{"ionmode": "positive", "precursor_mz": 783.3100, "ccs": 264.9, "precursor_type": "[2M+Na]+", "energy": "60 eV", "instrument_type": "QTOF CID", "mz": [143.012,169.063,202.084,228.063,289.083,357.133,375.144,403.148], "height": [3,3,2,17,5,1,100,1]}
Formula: C19H20N6O3
Rdbe: 13
Smiles: Cc1nnnn1-c1cccc(NC(=O)c2ccccc2OCC(=O)N(C)C)c1
